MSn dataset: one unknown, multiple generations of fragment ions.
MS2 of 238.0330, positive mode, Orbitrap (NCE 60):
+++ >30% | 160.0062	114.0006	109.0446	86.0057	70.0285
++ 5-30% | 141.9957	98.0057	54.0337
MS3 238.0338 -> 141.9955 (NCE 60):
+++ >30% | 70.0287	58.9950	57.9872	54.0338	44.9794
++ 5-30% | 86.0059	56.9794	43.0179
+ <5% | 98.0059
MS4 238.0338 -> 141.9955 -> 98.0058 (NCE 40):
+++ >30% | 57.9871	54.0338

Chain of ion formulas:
C11H9FNO2S+ -(C6H5F)-> C5H4NO2S+ -(CO2)-> C4H4NS+
Which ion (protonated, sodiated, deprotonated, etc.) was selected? [M+H]+
Which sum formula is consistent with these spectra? C11H8FNO2S
What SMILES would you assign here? C(=O)(O)c1cnc(Cc2ccccc2F)s1
Identity: 2-[(2-fluorophenyl)methyl]-1,3-thiazole-5-carboxylic acid
